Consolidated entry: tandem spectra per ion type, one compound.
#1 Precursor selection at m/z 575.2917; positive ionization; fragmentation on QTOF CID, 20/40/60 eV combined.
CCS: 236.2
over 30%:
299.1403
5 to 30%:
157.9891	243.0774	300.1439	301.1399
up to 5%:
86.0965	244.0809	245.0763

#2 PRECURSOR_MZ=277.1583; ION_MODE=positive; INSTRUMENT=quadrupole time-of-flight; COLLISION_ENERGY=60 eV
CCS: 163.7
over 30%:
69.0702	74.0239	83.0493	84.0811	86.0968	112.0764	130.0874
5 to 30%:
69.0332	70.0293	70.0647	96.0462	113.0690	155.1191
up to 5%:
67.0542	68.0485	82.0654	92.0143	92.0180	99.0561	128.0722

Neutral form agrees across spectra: 276.1512 from 575.2917 as [2M+Na]+; 276.1510 from 277.1583 as [M+H]+.
Question: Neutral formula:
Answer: C12H24N2O3S
Question: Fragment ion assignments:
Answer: from the [M+H]+ precursor, 112.0764 C6H10NO+; 86.0968 C5H12N+; 84.0811 C5H10N+; 83.0493 C5H7O+; 69.0702 C5H9+
Question: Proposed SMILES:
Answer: CC1CCN(C(=O)NCCS(=O)(=O)C(C)(C)C)C1
